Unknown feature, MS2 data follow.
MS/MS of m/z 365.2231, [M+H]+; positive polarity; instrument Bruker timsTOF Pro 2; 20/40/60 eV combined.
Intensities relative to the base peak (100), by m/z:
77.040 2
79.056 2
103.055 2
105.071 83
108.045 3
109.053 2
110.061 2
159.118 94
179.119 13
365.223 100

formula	C23H28N2O2
smiles	Cc1cccc(C2(C(=O)N3CCC(OCc4ccncc4)C3)CCCC2)c1
